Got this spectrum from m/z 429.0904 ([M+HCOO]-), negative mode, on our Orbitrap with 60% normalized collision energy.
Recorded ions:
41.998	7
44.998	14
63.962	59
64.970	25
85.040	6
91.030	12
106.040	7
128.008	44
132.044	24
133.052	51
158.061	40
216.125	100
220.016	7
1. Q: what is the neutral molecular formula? C17H21ClN2O4S
2. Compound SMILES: C(=Cc1cccc(Cl)c1)C(=O)NCC(=O)N(C)C1CCS(=O)(=O)CC1
